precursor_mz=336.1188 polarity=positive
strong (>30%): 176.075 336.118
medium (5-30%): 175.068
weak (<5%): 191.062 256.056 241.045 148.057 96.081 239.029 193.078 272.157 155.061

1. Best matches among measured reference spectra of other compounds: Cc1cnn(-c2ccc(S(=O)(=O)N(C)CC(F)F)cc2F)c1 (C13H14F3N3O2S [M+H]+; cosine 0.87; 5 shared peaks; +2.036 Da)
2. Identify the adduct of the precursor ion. [M+H]+
3. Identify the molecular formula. C16H18FN3O2S
4. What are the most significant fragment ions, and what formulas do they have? 256.056 C10H11FN3O2S+, 241.045 C10H10FN2O2S+, 175.068 C10H8FN2+
5. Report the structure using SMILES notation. Cc1cnn(-c2ccc(S(=O)(=O)N3CC4CCC3C4)cc2F)c1
6. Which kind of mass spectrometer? Bruker timsTOF Pro 2
7. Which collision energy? 40 eV
8. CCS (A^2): 182.8
